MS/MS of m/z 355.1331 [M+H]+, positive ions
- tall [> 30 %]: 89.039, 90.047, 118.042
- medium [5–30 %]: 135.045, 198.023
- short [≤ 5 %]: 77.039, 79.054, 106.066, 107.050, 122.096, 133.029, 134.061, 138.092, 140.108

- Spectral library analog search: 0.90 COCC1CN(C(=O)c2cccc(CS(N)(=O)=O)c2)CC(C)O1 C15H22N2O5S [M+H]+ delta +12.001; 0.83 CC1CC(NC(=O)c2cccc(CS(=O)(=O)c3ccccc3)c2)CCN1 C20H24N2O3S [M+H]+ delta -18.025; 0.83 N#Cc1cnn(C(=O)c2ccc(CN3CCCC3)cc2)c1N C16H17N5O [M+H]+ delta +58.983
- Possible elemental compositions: C22H20F2S (+1.3 ppm), C16H22N2O5S (+2.5 ppm), C12H16ClFN10 (+7.4 ppm); 88 CHNOPSFCl formulas within 10 ppm
- Molecular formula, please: C16H22N2O5S
- Annotated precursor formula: C16H23N2O5S+
- Which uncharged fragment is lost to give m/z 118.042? C8H17N2O4S
- Best-matching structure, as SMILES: NS(=O)(=O)Cc1cccc(C(=O)N2CCCCC2CCC(=O)O)c1
- Substance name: 3-{1-[3-(sulfamoylmethyl)benzoyl]piperidin-2-yl}propanoic acid
- MS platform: Bruker timsTOF Pro 2
- Collision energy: 60 eV
- Collision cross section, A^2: 179.7
